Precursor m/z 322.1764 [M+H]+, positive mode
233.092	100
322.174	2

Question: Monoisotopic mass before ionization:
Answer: 321.1689
Question: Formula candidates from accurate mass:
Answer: C16H29ClFNS (-0.6 ppm), C16H23N3O4 (+0.8 ppm), C9H20F5N7 (-2.8 ppm), C10H24N7O3P (+4.0 ppm); 13 CHNOPSFCl formulas within 5 ppm
Question: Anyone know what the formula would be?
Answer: C16H23N3O4
Question: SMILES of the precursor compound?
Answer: c1(C)noc(COc2ccc(CNC(C)(C)CO)cc2OC)n1
Question: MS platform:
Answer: Orbitrap ID-X
Question: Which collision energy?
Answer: 15% (normalized)
